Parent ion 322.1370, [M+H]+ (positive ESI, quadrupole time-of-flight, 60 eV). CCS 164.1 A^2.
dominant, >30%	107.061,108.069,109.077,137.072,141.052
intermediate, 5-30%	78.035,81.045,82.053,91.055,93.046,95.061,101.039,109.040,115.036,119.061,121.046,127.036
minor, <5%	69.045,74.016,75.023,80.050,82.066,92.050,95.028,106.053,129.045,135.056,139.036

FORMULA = C16H17F2N3O2
FRAGMENTS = 141.052 C8H7F2+, 127.036 C7H5F2+, 115.036 C6H5F2+, 108.069 C6H8N2+, 107.061 C6H7N2+, 82.053 C4H6N2+, 75.023 C6H3+, 69.045 C3H5N2+
GROUPS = amide, benzene ring, imidazole, aryl fluoride
SMILES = c1(C2(NC(=O)CCc3cccc(F)c3F)CCOC2)ncc[nH]1
